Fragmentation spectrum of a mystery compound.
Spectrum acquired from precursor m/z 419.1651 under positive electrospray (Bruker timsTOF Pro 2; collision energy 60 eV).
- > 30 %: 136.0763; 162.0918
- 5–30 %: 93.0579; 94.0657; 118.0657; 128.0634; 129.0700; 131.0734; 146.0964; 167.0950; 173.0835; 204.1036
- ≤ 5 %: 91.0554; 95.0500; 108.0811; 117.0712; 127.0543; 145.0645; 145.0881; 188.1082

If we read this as [M+H]+, the neutral should be 419.1651 - 1.0073 = 418.1578 Da.
Within 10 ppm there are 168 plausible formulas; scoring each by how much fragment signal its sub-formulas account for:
C23H28Cl2N2O -0.1 ppm, 100%
C16H21F3N6O4 +0.4 ppm, 100%
C22H22N6OS +0.6 ppm, 100%
C14H26N8O3S2 +2.1 ppm, 100%
C21H26N2O5S +3.8 ppm, 100%
Fragment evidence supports C21H26N2O5S and C23H28Cl2N2O equally; accepted formula C21H26N2O5S at +3.8 ppm with RDBE 10.
Assigned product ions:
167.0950 C9H13NO2+, loss of C12H14NO3S
162.0918 C10H12NO+, loss of C11H15NO4S
136.0763 C8H10NO+, loss of C13H17NO4S
131.0734 C9H9N+, loss of C12H18NO5S
94.0657 C6H8N+, loss of C15H19NO5S
Substructures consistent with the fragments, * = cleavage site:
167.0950 *N1CCOCC1c1ccc(C)o1
These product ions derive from C1Cc2ccc(S(=O)(=O)N3CCOCC3c3ccc(C)o3)cc2CCN1C(C)=O, molecular formula C21H26N2O5S.
